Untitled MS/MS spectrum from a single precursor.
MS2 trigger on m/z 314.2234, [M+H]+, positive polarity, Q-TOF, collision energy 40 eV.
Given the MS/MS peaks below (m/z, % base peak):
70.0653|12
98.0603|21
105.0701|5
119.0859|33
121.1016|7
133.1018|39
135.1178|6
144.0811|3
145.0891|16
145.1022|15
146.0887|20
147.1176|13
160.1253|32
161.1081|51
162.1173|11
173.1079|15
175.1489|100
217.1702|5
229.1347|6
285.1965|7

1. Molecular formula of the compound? C19H27N3O
2. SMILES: Cc1cc(C(C)(C)C)cc(C)c1Cc1noc(C2CCNC2)n1
3. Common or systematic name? 3-[(4-tert-butyl-2,6-dimethylphenyl)methyl]-5-[(3S)-pyrrolidin-3-yl]-1,2,4-oxadiazole
